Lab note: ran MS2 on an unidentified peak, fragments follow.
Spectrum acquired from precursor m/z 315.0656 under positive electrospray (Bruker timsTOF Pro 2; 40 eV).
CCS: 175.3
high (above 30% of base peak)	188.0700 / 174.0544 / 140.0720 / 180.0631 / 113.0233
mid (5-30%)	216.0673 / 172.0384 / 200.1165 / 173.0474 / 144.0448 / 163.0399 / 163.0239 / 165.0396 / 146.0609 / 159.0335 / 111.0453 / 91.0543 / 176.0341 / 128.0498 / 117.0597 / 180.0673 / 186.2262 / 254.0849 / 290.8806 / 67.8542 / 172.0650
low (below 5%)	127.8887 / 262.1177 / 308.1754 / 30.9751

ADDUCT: [M+H]+
FORMULA: C12H14N2O6S
SMILES: COc1ccc(S(N)(=O)=O)cc1NC(=O)C1CC1C(=O)O
